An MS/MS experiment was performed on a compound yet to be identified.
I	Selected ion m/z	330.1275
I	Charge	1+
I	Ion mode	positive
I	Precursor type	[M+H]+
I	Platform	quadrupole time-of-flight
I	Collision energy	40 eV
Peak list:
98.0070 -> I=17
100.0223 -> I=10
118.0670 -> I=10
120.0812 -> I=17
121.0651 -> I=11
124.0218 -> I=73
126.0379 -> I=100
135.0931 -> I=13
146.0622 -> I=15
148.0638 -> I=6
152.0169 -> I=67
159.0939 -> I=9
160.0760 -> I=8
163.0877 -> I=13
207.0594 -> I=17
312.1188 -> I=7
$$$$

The [M+H]+ assignment implies a neutral mass of 330.1275 - 1.0073 = 329.1202 Da.
Of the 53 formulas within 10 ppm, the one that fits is C17H19N3O2S (+1.3 ppm, RDBE 10).
The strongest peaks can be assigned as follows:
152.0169 C7H6NOS+, loss of C10H14N2O
126.0379 C6H8NS+, loss of C11H12N2O2
124.0218 C6H6NS+, loss of C11H14N2O2
120.0812 C8H10N+, loss of C9H10N2O2S
98.0070 C4H4NS+, loss of C13H16N2O2
Substructures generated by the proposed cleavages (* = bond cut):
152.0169 *C(=O)c1cnc(C2CC2)s1
126.0379 *c1cnc(C2CC2)s1
124.0218 *c1cnc(C2CC2)s1
Identity: 2-cyclopropyl-N-(3-acetamido-2,4-dimethylphenyl)-1,3-thiazole-5-carboxamide, C17H19N3O2S, structure CC(=O)Nc1c(C)ccc(NC(=O)c2cnc(C3CC3)s2)c1C.
